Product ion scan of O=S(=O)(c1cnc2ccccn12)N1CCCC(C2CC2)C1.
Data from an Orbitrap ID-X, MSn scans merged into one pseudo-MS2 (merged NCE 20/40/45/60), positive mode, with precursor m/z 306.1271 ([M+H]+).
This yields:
51.0229 11 C4H3+
67.0539 3 C5H7+
78.0337 14
79.0414 5 C5H5N+
96.0442 25
96.0805 3 C6H10N+
118.0523 33 C7H6N2+
119.0601 80 C7H7N2+
124.1118 13 C8H14N+
134.0472 4
198.0330 4 C7H8N3O2S+
306.1271 100 C15H20N3O2S+
